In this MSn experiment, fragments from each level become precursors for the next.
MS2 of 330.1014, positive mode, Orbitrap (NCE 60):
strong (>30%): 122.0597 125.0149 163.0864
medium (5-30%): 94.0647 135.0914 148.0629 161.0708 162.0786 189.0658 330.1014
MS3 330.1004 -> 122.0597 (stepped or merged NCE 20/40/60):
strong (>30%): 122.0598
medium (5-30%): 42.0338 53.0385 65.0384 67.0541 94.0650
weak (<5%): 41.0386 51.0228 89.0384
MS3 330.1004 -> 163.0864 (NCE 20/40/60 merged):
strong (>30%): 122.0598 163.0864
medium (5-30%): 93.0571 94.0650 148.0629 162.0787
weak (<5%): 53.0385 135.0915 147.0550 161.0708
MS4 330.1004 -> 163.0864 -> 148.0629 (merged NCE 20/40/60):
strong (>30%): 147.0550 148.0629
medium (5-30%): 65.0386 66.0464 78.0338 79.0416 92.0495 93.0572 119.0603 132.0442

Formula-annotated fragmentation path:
C17H17ClN3O2+ -(C8H6ClNO)-> C9H11N2O+ -(CH3)-> C8H8N2O+
1. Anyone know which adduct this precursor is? [M+H]+
2. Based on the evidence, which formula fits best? C17H16ClN3O2
3. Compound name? N-[(3-CHLOROPHENYL)METHYL]-1,5-DIMETHYL-4-OXO-1H,4H,5H-PYRROLO[3,2-C]PYRIDINE-2-CARBOXAMIDE
4. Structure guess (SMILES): Cn1ccc2c(cc(C(=O)NCc3cccc(Cl)c3)n2C)c1=O
